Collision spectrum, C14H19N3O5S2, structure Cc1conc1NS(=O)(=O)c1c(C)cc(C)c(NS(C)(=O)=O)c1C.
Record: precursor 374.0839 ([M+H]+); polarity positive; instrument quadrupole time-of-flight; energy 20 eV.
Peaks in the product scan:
#1 133.0888:9 "C9H11N+"
#2 134.0971:83 "C9H12N+"
#3 135.1048:90 "C9H13N+"
#4 149.0842:57
#5 150.0915:24
#6 161.0022:67 "C4H5N2O3S+"
#7 202.1350:7
#8 212.0747:36 "C10H14NO2S+"
#9 213.0825:30 "C10H15NO2S+"
#10 214.0899:16 "C10H16NO2S+"
#11 230.1296:5
#12 231.1373:9
#13 240.0805:6
#14 276.0370:8 "C10H14NO4S2+"
#15 295.0992:39 "C13H17N3O3S+"
#16 374.0847:100 "C14H20N3O5S2+"
